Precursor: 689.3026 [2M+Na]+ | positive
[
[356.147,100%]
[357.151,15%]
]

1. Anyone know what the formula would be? C18H23NO5
2. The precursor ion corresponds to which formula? C36H46N2NaO10+
3. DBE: 8
4. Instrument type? Bruker timsTOF Pro 2
5. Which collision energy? 40 eV
6. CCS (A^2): 242.9
